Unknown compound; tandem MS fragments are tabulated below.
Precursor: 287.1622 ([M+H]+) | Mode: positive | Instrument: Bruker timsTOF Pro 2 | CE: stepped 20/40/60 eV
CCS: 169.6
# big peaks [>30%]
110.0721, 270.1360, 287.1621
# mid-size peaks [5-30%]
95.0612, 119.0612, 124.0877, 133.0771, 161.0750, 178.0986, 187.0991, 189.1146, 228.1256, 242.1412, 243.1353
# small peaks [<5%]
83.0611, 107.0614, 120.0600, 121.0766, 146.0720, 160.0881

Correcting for [M+H]+, the parent compound comes out at 287.1622 - 1.0073 = 286.1549 Da.
Exam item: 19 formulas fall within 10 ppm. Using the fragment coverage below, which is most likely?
C11H19FN6O2 -1.5 ppm, 87%
C14H18N6O +2.5 ppm, 96%
C13H22N2O5 +7.2 ppm, 87%
Most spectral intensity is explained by C14H18N6O; it sits at +2.5 ppm with RDBE 9.
Sub-formulas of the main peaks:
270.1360 C14H16N5O+, loss of ammonia (H3N)
242.1412 C13H16N5+, loss of formamide (or NH3 + CO) (CH3NO)
178.0986 C9H12N3O+, loss of C5H7N3
110.0721 C5H8N3+, loss of C9H11N3O
95.0612 C5H7N2+, loss of C9H12N4O
Cleavage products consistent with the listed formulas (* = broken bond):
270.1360 *C(=O)CCC(Nc1cc(C)ncn1)C(*)c1cnn(C)c1
242.1412 *CCC(Nc1cc(C)ncn1)C(*)c1cnn(C)c1
178.0986 *C1CCC(=O)NC1c1cnn(C)c1
110.0721 *Nc1cc(C)ncn1
It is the C14H18N6O compound drawn as Cc1cc(NC2CCC(=O)NC2c2cnn(C)c2)ncn1.
